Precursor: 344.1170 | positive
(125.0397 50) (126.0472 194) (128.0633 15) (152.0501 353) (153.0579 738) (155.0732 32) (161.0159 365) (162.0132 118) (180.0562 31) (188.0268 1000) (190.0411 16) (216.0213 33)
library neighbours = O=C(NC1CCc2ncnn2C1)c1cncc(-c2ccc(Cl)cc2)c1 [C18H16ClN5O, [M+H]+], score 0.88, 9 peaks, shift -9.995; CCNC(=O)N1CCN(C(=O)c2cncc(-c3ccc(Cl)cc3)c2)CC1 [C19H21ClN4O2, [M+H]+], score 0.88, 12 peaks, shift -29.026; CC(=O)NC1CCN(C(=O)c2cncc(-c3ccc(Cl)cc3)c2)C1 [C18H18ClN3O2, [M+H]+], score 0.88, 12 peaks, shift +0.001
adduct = [M+H]+
neutral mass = 343.1088
formula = C18H18ClN3O2
precursor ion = C18H19ClN3O2+
groups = amide; benzene ring; pyridine; pyrrolidine; aryl chloride
smiles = CNC(=O)C1CCCN1C(=O)c1cncc(-c2ccc(Cl)cc2)c1
instrument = Bruker timsTOF Pro 2
collision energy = 60 eV
ccs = 188.0
